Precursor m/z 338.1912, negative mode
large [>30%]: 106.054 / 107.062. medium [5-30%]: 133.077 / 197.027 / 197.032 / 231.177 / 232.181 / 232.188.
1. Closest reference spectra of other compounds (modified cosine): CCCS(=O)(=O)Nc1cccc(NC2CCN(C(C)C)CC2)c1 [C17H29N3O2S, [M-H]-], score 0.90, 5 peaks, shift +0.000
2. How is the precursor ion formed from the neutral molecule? [M-H]-
3. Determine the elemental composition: C17H29N3O2S
4. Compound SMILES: CCCS(=O)(=O)Nc1cccc(NC2CCN(CC)C(C)C2)c1
5. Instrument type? Bruker timsTOF Pro 2
6. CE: 60 eV
7. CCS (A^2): 191.0
